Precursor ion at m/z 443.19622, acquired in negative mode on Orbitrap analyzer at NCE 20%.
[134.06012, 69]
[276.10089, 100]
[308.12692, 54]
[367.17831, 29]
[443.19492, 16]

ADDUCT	[M-H]-
CANDIDATE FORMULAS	C17H34FN2O8P (-0.4 ppm), C18H27F3N8S (+0.8 ppm), C27H28N2O4 (-3.2 ppm), C16H34Cl2N6O4 (+3.7 ppm); 80 CHNOPSFCl formulas within 5 ppm
FORMULA	C27H28N2O4
GROUPS	ester, amide, methoxy, benzene ring
SMILES	COC(=O)C(Cc1ccccc1)NC(=O)C(Cc1ccccc1)NC(=O)c1ccc(C)cc1
